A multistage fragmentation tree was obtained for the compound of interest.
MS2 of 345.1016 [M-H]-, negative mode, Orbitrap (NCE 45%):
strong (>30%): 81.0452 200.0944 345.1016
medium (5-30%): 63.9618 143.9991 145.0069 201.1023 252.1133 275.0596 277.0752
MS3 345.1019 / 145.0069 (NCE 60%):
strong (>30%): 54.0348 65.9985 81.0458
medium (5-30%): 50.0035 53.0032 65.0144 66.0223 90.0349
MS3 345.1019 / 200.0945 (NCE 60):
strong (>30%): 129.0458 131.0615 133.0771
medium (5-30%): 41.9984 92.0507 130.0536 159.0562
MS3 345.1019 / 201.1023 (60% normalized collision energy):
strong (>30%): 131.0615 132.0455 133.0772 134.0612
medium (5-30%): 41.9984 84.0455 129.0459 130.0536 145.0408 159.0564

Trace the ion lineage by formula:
C16H17N4O3S-, minus C12H12N2O gives C4H5N2O2S-
1. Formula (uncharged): C16H18N4O3S
2. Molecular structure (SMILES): Cn1cc(S(=O)(=O)Nc2ccc3c(c2)N(C(=O)C2CC2)CC3)cn1
